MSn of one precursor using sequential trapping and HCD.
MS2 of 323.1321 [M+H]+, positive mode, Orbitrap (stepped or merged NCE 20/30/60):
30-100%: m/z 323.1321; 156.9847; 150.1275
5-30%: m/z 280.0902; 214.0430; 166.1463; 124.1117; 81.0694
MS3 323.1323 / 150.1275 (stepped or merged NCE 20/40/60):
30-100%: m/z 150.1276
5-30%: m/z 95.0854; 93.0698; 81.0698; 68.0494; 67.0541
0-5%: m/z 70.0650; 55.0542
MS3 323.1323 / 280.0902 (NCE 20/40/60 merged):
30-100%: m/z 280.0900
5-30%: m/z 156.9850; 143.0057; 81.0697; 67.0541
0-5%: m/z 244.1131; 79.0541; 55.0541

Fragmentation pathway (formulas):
C17H21ClFN2O+, minus C7H5ClFNO gives C10H16N+
C17H21ClFN2O+, minus C2H5N gives C15H16ClFNO+
FORMULA	C17H20ClFN2O
SMILES	O=C(c1ccc(F)cc1Cl)N1CC(N2CC3CCCC3C2)C1
